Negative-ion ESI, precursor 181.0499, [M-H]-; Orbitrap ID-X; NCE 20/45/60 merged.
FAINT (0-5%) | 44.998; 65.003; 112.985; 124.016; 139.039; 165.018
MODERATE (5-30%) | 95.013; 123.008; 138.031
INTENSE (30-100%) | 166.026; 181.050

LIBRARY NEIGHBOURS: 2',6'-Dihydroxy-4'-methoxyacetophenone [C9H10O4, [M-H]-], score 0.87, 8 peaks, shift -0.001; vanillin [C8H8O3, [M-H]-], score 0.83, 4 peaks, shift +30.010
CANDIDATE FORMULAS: C4H11ClN4O2 (+0.7 ppm), C10H11FS (+3.4 ppm), C9H10O4 (-4.0 ppm); 4 CHNOPSFCl formulas within 5 ppm
FORMULA: C9H10O4
FRAGMENTS: 166.026 C8H6O4-; 138.031 C7H6O3-; 124.016 C6H4O3-; 123.008 C6H3O3-; 95.013 C5H3O2-
CLASS: Organic oxygen compounds > Organooxygen compounds
NP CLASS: Polyketides > Phloroglucinols
SMILES: COc1cc(O)cc(O)c1C(C)=O
NAME: 1-(2,4-Dihydroxy-6-methoxyphenyl)ethan-1-one
